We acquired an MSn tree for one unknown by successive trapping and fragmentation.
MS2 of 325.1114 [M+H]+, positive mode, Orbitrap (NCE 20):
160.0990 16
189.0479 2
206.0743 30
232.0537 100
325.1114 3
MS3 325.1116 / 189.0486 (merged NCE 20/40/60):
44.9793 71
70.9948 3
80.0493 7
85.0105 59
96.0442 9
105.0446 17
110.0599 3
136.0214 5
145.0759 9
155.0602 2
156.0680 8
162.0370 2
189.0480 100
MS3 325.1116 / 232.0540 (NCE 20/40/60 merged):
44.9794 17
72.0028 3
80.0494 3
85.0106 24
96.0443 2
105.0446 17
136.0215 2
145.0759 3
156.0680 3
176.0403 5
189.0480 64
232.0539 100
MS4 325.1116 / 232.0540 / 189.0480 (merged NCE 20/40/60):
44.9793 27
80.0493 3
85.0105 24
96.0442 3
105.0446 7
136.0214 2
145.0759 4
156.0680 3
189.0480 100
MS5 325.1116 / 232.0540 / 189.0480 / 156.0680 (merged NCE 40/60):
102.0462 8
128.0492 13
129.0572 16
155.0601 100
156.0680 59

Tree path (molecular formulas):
C17H17N4OS+, minus C7H8N2O gives C10H9N2S+
C17H17N4OS+, minus C6H7N gives C11H10N3OS+, minus CHNO gives C10H9N2S+, minus HS gives C10H8N2+
{"formula": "C17H16N4OS", "smiles": "O=C(NCCc1csc(-c2ccccn2)n1)Nc1ccccc1"}
